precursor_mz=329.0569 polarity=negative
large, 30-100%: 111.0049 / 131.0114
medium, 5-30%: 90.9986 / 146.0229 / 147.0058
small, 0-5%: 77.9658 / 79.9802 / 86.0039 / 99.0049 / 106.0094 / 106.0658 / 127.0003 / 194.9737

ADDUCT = [M-H]-
CANDIDATE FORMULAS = C14H13F3N2O2S (-2.4 ppm), C11H12ClF5N4 (-8.8 ppm), C9H13F3N4O4S (+9.7 ppm); 101 CHNOPSFCl formulas within 10 ppm
FORMULA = C14H13F3N2O2S
FRAGMENTS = 131.0114 C6H2F3-; 111.0049 C6HF2-; 90.9986 C6F-
GROUPS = sulfonamide, benzene ring, pyridine, aryl fluoride
SMILES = Cc1ccc(CCNS(=O)(=O)c2cc(F)c(F)c(F)c2)cn1
INSTRUMENT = Bruker timsTOF Pro 2
COLLISION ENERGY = 60 eV
CCS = 169.1
